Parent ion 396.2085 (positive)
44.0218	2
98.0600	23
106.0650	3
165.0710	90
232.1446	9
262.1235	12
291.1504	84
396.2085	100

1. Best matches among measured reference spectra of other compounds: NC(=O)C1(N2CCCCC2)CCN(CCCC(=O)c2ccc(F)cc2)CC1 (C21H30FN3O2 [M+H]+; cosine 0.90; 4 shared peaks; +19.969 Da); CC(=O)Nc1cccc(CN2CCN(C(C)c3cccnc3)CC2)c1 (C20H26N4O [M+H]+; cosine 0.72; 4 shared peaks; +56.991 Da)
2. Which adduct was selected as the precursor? [M+H]+
3. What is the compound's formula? C23H26FN3O2
4. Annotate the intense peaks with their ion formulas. 291.1504 C16H20FN2O2+; 165.0710 C10H10FO+; 98.0600 C5H8NO+
5. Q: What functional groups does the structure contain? lactam; ketone; tertiary amine; aniline nitrogen; benzene ring; piperidine; aryl fluoride
6. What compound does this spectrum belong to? spiperone
7. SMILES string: C1CC2(CCN1CCCC(=O)c1ccc(F)cc1)C(=O)NCN2c1ccccc1
8. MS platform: Orbitrap ID-X
9. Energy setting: NCE 20
